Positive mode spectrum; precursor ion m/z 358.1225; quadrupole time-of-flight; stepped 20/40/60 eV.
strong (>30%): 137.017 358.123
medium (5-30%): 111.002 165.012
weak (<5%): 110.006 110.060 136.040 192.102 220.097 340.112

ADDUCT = [M+H]+
FORMULA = C18H19N3O3S
GROUPS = amide, benzene ring, imidazole, thiazole
SMILES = O=C(Cc1cn2ccsc2n1)Nc1cccc(OCC2CCCO2)c1
